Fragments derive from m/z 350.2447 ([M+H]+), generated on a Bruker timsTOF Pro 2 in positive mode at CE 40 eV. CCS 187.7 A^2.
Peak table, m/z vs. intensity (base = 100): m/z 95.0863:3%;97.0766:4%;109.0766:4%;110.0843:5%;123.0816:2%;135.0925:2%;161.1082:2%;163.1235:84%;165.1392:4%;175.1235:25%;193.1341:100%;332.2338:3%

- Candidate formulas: C17H36NO4P (-2.2 ppm), C19H31N3O3 (+2.5 ppm), C19H34ClF2N (+7.6 ppm); 17 CHNOPSFCl formulas within 10 ppm
- Which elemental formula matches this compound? C19H31N3O3
- Formula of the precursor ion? C19H32N3O3+
- Major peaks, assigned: 193.1341 C11H17N2O+; 175.1235 C11H15N2+; 163.1235 C10H15N2+
- Functional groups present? amide; alcohol; imidazole
- Annotation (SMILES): CCn1ccnc1C(NC(=O)CC1(O)CCCCC1)C1CCOCC1
